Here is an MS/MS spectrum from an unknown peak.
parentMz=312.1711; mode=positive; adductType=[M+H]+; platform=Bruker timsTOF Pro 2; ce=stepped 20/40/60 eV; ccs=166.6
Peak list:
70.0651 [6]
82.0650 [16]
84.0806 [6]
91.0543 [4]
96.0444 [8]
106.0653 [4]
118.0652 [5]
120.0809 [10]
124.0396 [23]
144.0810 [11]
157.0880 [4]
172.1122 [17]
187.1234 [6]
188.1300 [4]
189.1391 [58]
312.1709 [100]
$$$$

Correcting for [M+H]+, the parent compound comes out at 312.1711 - 1.0073 = 311.1638 Da.
Accurate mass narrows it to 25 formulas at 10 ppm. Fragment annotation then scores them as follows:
C18H21N3O2 +1.4 ppm, 96%
C15H22FN3O3 -2.2 ppm, 96%
C13H22ClN7 +4.2 ppm, 79%
C16H20F3N3 +9.3 ppm, 79%
C15H25N3O2S -9.4 ppm, 96%
Coverage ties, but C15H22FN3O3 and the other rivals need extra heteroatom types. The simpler C18H21N3O2 is right (+1.4 ppm; RDBE 10).
Assigned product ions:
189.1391 C12H17N2+, loss of C6H5NO2
172.1122 C12H14N+, loss of C6H8N2O2
144.0810 C10H10N+, loss of C8H12N2O2
124.0396 C6H6NO2+, loss of C12H16N2
82.0650 C5H8N+, loss of C13H14N2O2
Result: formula C18H21N3O2, SMILES C1C2CCCN2Cc2ccccc2N1C(=O)Cc1cc(C)on1
